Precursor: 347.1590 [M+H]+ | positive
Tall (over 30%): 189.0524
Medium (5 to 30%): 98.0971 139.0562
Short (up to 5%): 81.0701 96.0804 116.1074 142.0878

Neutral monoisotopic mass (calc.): 346.1504
Formulas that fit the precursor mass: C16H21F3N2O3 (+3.7 ppm), C14H23F5N2S (+4.4 ppm), C18H28ClFOS (-4.7 ppm); 65 CHNOPSFCl formulas within 10 ppm
What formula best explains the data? C16H21F3N2O3
What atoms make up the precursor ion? C16H22F3N2O3+
Write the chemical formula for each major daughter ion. 189.0524 C9H8F3O+, 116.1074 C6H14NO+, 98.0971 C6H12N+
Which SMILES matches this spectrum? FC(F)(F)C(NC(=O)N1CCC(C(C)O)C1)c1ccc(OC)cc1
Instrument: Bruker timsTOF Pro 2
Collision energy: 40 eV
CCS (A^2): 258.0
